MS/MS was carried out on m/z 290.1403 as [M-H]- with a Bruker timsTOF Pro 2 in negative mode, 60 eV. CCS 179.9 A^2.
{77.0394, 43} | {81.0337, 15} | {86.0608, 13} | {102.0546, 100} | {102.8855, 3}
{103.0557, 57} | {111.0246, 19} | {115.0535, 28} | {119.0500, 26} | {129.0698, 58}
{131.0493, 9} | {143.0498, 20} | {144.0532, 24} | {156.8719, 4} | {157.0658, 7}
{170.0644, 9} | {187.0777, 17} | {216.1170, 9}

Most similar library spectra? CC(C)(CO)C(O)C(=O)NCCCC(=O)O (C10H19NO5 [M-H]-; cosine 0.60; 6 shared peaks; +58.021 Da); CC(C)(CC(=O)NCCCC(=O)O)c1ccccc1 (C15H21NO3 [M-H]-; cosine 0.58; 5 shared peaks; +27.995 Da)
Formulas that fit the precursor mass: C16H21NO4 (+1.8 ppm), C14H23F2NOS (+2.5 ppm), C6H20ClF2N9 (-7.7 ppm); 17 CHNOPSFCl formulas within 10 ppm
Composition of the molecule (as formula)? C16H21NO4
Note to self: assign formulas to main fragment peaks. 129.0698 C10H9-, 115.0535 C9H7-, 103.0557 C8H7-, 102.0546 C4H8NO2-, 77.0394 C6H5-
SMILES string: CCN(CC(=O)O)C(=O)C1CCCOC1c1ccccc1
